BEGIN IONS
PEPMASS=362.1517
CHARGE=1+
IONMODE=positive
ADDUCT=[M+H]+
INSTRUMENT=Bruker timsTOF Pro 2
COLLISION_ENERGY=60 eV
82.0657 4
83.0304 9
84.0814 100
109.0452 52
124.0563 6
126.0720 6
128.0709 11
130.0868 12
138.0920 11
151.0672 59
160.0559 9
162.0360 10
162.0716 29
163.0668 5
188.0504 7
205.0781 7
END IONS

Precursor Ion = C18H21FN3O4+
Fragments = 151.0672 C8H8FN2+; 130.0868 C6H12NO2+; 128.0709 C6H10NO2+; 109.0452 C7H6F+; 84.0814 C5H10N+
Formula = C18H20FN3O4
Groups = carboxylic acid, amide, benzene ring, piperidine, aryl fluoride
Smiles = Cc1ccc(-c2noc(CCC(=O)N3CCCCC3C(=O)O)n2)cc1F
